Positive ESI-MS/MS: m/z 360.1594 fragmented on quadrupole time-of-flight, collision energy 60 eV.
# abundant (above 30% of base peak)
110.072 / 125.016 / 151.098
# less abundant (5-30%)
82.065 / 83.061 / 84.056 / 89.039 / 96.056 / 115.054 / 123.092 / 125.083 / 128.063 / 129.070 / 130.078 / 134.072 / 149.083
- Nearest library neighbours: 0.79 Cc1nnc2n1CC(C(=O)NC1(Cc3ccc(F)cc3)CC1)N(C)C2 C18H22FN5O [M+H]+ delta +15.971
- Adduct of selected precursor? [M+H]+
- Which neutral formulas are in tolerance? C14H31FNO2PS2 (+0.9 ppm), C18H22ClN5O (+2.3 ppm), C18H21F4NO2 (+3.6 ppm), C13H22FN7O2S (-5.1 ppm); 68 CHNOPSFCl formulas within 10 ppm
- From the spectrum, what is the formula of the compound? C18H22ClN5O
- Molecular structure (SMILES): Cc1nnc2n1CC(C(=O)N1CC(Cc3ccccc3Cl)C1)N(C)C2
- Compound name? 3-[(2-chlorophenyl)methyl]-1-{3,7-dimethyl-5H,6H,7H,8H-[1,2,4]triazolo[4,3-a]pyrazine-6-carbonyl}azetidine
